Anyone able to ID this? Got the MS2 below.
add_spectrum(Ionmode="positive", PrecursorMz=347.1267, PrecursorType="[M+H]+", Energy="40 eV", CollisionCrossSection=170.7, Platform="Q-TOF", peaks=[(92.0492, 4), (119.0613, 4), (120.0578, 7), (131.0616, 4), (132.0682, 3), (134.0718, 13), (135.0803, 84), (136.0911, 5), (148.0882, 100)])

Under [M+H]+, neutral M equals 347.1267 - 1.0073 = 346.1194 Da.
Elemental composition C17H19ClN4O2 (-0.7 ppm, RDBE 10), picked from 86 formulas within 10 ppm.
Can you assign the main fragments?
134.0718 C7H8N3+, loss of C10H12ClNO2
132.0682 C8H8N2+, loss of C9H12ClN2O2
92.0492 C6H6N+, loss of C11H14ClN3O2
Proposed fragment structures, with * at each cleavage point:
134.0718 *N1CCc2cncnc2C1
Note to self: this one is O=C(CN1CCc2cncnc2C1)NCCOc1cccc(Cl)c1, C17H19ClN4O2.
